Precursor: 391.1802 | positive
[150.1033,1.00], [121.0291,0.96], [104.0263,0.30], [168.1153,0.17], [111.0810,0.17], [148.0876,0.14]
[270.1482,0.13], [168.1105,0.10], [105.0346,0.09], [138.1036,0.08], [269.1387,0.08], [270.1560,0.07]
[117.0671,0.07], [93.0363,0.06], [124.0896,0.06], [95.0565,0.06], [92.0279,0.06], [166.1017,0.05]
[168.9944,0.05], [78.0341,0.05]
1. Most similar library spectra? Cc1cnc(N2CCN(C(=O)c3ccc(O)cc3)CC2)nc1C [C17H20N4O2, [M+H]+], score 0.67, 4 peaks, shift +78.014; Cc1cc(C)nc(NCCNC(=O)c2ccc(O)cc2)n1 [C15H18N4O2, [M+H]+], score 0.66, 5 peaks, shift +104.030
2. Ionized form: [M+H]+
3. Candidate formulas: C19H26N4O3S (+0.9 ppm), C16H24F6N2O2 (-3.3 ppm), C12H29ClFN6O3P (+4.6 ppm), C16H32F2O4S2 (+4.9 ppm), C18H29Cl2FN4 (-6.2 ppm); 104 CHNOPSFCl formulas within 10 ppm
4. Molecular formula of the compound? C19H26N4O3S
5. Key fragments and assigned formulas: 269.1387 C15H17N4O+; 150.1033 C8H12N3+; 148.0876 C8H10N3+; 138.1036 C7H12N3+; 105.0346 C7H5O+
6. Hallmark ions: 105.0346 = benzoyl
7. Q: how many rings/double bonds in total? 9
8. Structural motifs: amide, sulfone, benzene ring
9. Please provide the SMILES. CCCCS(=O)(=O)c1ccc(C(=O)NC2CCc3nc(CC)nn3C2)cc1
10. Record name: 4-(butane-1-sulfonyl)-N-{2-ethyl-5H,6H,7H,8H-[1,2,4]triazolo[1,5-a]pyridin-6-yl}benzamide
11. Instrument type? Bruker timsTOF Pro 2
12. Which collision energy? 60 eV
13. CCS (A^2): 207.8
